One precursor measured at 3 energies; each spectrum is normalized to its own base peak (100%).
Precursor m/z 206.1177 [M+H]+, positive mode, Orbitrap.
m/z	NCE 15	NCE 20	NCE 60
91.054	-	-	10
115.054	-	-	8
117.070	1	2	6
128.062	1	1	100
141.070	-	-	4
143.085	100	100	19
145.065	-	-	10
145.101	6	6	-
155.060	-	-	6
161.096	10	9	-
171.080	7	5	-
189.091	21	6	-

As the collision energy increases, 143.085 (C11H11+) gives way to 128.062 (C10H8+) as the dominant ion.
fragments	189.091 C12H13O2+; 161.096 C11H13O+; 143.085 C11H11+; 128.062 C10H8+
formula	C12H15NO2
class	Organic acids and derivatives / Carboxylic acids and derivatives
smiles	NC1(C(=O)O)CCCCc2ccccc21
